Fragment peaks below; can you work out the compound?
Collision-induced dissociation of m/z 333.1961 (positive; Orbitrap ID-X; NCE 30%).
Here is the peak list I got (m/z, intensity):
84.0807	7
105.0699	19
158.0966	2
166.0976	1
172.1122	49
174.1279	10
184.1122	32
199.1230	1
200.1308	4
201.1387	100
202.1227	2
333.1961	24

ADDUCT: [M+H]+
FORMULA: C22H24N2O
SMILES: CCn1cc2c3c(cccc31)CN(C(=O)Cc1ccccc1C)CC2
NAME: 1-(1-ETHYL-1,3,4,6-TETRAHYDRO-5H-AZEPINO[5,4,3-CD]INDOL-5-YL)-2-(2-METHYLPHENYL)-1-ETHANONE
